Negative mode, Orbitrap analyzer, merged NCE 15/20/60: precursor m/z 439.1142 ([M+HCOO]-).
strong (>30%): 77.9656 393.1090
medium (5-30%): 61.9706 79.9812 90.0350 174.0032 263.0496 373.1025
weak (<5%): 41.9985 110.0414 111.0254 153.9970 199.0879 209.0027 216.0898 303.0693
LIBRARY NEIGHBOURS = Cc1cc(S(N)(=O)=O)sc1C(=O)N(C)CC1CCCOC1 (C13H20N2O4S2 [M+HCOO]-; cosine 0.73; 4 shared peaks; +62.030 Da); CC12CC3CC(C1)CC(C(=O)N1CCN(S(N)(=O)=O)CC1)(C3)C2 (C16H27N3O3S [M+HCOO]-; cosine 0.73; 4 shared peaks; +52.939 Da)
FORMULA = C19H20F2N2O3S
NEUTRAL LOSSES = CH2O2 (formic acid from the adduct) to 393.1090
SMILES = NS(=O)(=O)c1cc(C(=O)N2CCCCC2Cc2ccc(F)cc2)ccc1F
